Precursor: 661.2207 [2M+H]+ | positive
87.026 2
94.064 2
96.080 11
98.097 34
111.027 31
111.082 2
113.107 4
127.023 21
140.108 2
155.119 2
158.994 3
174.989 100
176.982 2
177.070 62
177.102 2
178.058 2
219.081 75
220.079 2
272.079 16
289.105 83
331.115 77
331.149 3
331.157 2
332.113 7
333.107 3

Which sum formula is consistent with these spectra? C14H22N2O3S2. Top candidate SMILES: CC(=O)N1CCC(CNS(=O)(=O)c2cc(C)c(C)s2)CC1. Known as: N-[(1-acetylpiperidin-4-yl)methyl]-4,5-dimethylthiophene-2-sulfonamide. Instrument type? Bruker timsTOF Pro 2. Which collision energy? 60 eV. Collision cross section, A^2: 247.2.
